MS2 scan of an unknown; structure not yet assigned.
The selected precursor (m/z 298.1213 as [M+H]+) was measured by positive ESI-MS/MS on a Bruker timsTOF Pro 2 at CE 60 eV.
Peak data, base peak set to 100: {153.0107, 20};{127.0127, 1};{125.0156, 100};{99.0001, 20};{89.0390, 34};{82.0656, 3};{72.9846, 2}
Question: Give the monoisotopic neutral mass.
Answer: 297.1132
Question: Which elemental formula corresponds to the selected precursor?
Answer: C15H21ClNO3+
Question: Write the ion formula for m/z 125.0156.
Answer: C7H6Cl+
Question: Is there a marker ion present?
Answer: 125.0156 = chlorobenzyl
Question: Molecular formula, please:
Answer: C15H20ClNO3
Question: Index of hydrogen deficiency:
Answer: 6
Question: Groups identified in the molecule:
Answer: amide; alcohol; benzene ring; aryl chloride
Question: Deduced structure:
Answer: CCOC1CC(O)(CNC(=O)c2cccc(C)c2Cl)C1
Question: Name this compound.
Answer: 2-chloro-N-[(3-ethoxy-1-hydroxycyclobutyl)methyl]-3-methylbenzamide
